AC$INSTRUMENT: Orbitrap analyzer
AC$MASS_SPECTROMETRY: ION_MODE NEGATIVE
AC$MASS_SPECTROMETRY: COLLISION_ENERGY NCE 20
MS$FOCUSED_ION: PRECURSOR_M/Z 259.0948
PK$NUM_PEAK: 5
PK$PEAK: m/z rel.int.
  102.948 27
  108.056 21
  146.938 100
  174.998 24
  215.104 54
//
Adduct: [M-H]-
Neutral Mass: 260.1022
Candidate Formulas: C11H12N6O2 (-0.4 ppm), C8H16ClF3N4 (+2.0 ppm), C5H18Cl2N8 (-4.1 ppm), C10H16N2O6 (+4.8 ppm); 11 CHNOPSFCl formulas within 5 ppm
Formula: C11H12N6O2
